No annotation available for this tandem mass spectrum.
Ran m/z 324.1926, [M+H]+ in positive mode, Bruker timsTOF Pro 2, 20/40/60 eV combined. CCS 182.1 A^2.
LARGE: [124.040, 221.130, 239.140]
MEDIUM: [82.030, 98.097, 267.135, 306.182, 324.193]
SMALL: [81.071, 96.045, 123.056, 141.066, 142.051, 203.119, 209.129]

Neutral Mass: 323.1845
Precursor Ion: C16H26N3O4+
Neutral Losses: H2O (water) to 306.182
Formula: C16H25N3O4
Groups: amide; alcohol
Smiles: CCCCC(NC(=O)c1nc(C)oc1C)C(O)C(=O)NC1CC1
